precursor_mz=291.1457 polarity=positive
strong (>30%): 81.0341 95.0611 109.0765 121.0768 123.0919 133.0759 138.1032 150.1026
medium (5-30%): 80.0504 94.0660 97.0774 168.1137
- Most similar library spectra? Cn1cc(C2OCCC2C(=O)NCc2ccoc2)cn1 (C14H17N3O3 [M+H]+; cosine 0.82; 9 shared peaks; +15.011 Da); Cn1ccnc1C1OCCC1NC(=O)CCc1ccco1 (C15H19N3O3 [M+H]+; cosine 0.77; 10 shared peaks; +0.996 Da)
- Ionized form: [M+H]+
- Theoretical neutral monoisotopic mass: 290.1379
- Top-ranked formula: C14H18N4O3
- What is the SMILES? Cn1cc(C2OCCC2NC(=O)NCc2ccco2)cn1
- MS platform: Bruker timsTOF Pro 2
- Energy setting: 40 eV
- Collision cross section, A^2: 246.4
